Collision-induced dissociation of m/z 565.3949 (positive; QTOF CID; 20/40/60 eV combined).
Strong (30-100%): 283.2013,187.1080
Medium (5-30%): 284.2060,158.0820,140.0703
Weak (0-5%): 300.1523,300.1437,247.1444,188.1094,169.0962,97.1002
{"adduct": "[2M+H]+", "neutral_mass": "282.1943", "fragments": "283.2013 C15H27N2O3+; 187.1080 C8H15N2O3+; 140.0703 C7H10NO2+", "formula": "C15H26N2O3", "rdbe": "4", "smiles": "CC1CCCCC1OCCNC(=O)C1CCC(=O)NC1", "name": "N-{2-[(2-methylcyclohexyl)oxy]ethyl}-6-oxopiperidine-3-carboxamide"}
